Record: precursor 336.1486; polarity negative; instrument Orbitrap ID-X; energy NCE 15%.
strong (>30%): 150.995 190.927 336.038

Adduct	[M+Cl]-
Neutral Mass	301.1790
Formula	C17H23N3O2
Smiles	CCCCC(=O)NN=C(C)c1cccc(NC(=O)C2CC2)c1
